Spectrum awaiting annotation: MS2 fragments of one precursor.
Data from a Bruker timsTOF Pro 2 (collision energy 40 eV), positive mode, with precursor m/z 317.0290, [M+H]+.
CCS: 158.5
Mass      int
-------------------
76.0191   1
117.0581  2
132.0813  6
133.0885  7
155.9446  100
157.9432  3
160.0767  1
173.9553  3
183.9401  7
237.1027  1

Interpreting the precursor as [M+H]+ gives M = 317.0290 - 1.0073, i.e. 316.0217 Da.
Allowing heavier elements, C15H13BrN2O fits at +1.9 ppm (RDBE 10).
Fragments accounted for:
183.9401 C6H3BrNO+, loss of C9H11N
155.9446 C5H3BrN+, loss of C10H11NO
133.0885 C9H11N+, loss of C6H3BrNO
132.0813 C9H10N+, loss of C6H4BrNO
It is 1-(3-bromopyridine-2-carbonyl)-6-methyl-2,3-dihydro-1H-indole, C15H13BrN2O; SMILES string Cc1ccc2c(c1)N(C(=O)c1ncccc1Br)CC2.
